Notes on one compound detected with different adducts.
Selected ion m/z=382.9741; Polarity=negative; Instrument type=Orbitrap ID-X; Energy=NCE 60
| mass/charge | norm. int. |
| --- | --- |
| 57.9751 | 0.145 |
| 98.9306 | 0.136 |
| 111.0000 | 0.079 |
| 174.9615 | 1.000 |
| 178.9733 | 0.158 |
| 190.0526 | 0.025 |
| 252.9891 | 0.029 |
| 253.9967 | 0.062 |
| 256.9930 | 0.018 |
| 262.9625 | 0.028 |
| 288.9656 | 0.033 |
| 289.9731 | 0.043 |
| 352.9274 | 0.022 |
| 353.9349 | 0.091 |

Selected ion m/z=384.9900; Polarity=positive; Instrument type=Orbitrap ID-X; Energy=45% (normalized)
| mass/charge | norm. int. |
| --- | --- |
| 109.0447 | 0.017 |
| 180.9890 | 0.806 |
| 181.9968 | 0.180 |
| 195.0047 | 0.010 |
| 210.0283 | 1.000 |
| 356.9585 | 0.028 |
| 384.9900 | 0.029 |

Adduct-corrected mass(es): 383.9814 from 382.9741 as [M-H]-; 383.9827 from 384.9900 as [M+H]+.
Q: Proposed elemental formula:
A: C15H13ClN2O2S3
Q: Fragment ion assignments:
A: from the [M+H]+ precursor, 210.0283 C9H10N2S2+; 181.9968 C7H6N2S2+; 180.9890 C7H5N2S2+
Q: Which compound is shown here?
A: 2-CHLORO-N-[2-(ETHYLSULFANYL)-1,3-BENZOTHIAZOL-6-YL]BENZENE-1-SULFONAMIDE
Q: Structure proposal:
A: CCSc1nc2ccc(NS(=O)(=O)c3ccccc3Cl)cc2s1
